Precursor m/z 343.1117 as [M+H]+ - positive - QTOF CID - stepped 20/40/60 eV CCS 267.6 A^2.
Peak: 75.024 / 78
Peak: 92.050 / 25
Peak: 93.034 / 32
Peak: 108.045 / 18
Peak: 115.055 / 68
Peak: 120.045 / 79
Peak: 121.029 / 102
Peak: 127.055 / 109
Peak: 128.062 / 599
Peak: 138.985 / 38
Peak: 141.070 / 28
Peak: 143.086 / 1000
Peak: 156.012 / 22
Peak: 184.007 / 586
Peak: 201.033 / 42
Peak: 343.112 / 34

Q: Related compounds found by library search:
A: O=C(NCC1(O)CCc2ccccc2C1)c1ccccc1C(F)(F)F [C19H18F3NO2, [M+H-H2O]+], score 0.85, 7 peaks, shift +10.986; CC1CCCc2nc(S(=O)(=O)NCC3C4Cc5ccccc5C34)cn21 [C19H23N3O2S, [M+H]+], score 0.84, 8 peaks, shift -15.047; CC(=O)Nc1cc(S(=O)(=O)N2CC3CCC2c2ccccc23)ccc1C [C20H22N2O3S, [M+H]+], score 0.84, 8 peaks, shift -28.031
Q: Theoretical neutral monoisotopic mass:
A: 342.1038
Q: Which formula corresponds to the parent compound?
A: C18H18N2O3S
Q: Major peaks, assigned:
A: 184.007 C7H6NO3S+, 143.086 C11H11+, 128.062 C10H8+, 127.055 C10H7+, 120.045 C7H6NO+
Q: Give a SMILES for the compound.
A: NS(=O)(=O)c1ccc(C(=O)NC2C3CCc4ccccc4C32)cc1
